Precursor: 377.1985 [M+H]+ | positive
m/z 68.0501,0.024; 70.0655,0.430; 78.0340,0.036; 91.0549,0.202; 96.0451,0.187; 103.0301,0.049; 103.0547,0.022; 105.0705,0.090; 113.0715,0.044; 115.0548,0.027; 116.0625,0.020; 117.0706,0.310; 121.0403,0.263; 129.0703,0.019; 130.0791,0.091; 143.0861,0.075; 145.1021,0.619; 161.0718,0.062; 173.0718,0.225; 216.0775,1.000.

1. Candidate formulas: C18H33Cl2F3 (+0.2 ppm), C16H29ClF4N2O (+2.0 ppm), C22H24N4O2 (+3.4 ppm), C16H32ClF3N2S (-3.9 ppm), C11H30ClFN8OS (-6.3 ppm); 68 CHNOPSFCl formulas within 10 ppm
2. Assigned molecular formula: C22H24N4O2
3. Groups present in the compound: nitrile, urea, benzene ring, pyridine, pyrrolidine
4. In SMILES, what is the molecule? N#Cc1ccc(OC2CCN(C(=O)NCC3(Cc4ccccc4)CC3)C2)nc1
5. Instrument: Bruker timsTOF Pro 2
6. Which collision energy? 40 eV
7. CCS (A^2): 194.5
